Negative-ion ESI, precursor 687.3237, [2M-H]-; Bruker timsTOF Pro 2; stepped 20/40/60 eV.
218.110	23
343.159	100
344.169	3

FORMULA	C18H21FN4O2
PRECURSOR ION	C36H41F2N8O4-
SMILES	CN1CC(C(=O)N2CCC(c3nc4c(F)cccc4[nH]3)CC2)CC1=O
